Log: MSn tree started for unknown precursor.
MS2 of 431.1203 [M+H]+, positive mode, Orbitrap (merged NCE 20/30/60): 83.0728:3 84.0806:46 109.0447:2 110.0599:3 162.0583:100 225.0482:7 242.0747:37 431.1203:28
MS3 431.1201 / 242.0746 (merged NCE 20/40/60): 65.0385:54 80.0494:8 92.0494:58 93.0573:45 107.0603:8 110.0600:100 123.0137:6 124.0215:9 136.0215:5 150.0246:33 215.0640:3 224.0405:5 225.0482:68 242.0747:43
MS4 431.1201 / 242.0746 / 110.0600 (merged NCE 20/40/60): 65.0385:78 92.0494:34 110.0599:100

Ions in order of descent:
C20H23N4O3S2+, minus C7H11NO3S gives C13H12N3S+
What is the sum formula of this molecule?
C20H22N4O3S2
Suggested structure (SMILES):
CS(=O)(=O)N1CCCCC1C(=O)N(Cc1ccccn1)c1nc2ccccc2s1
